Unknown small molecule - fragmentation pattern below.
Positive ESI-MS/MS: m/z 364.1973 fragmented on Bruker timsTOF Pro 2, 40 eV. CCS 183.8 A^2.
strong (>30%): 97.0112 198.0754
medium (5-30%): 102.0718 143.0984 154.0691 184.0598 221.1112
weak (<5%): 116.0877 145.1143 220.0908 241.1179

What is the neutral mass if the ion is [M+H]+? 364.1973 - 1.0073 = 363.1900 Da.
Neutral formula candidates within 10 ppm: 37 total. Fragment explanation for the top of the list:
C15H27F2N5OS -1.1 ppm, 99%
C18H26FN5S +2.0 ppm, 100%
C15H30FN5S2 -7.3 ppm, 96%
Given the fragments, C18H26FN5S is the most plausible formula (+2.0 ppm; RDBE 8).
Fragment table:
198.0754 C10H13FNS+, loss of C8H14N4
184.0598 C9H11FNS+, loss of C9H16N4
154.0691 C8H12NS+, loss of C10H15FN4
102.0718 C5H9FN+, loss of C13H18N4S
97.0112 C5H5S+, loss of C13H22FN5
The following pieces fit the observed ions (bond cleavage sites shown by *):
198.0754 *CC1CC(F)CN1Cc1cccs1
184.0598 *C1CC(F)CN1Cc1cccs1
97.0112 *Cc1cccs1
Conclusion: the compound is CN(Cc1nnc(C2CC2)n1C)CC1CC(F)CN1Cc1cccs1, formula C18H26FN5S.
